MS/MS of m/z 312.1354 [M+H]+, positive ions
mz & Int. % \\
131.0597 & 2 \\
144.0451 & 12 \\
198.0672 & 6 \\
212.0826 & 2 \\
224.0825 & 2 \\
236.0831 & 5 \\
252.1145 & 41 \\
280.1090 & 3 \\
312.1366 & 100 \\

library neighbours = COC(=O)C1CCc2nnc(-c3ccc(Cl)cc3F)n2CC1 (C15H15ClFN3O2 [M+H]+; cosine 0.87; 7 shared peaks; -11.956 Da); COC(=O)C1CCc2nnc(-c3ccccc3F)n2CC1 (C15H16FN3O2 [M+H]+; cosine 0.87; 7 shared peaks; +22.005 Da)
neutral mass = 311.1270
formula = C17H17N3O3
fragments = 252.1145 C15H14N3O+, 236.0831 C14H10N3O+, 198.0672 C11H8N3O+
smiles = COC(=O)C1CCc2nnc(-c3cc4ccccc4o3)n2CC1
name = methyl 3-(1-benzofuran-2-yl)-5H,6H,7H,8H,9H-[1,2,4]triazolo[4,3-a]azepine-7-carboxylate
instrument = Bruker timsTOF Pro 2
collision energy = stepped 20/40/60 eV
ccs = 174.0
